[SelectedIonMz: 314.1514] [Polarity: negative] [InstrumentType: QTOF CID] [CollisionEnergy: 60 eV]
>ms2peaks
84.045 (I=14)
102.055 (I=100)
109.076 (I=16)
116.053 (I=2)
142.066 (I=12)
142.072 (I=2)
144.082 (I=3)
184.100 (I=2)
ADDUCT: [M-H]-
FORMULA: C17H21N3O3
SMILES: C(CNC(=O)Cc1c(C)nn(-c2ccccc2)c1C)CC(=O)O
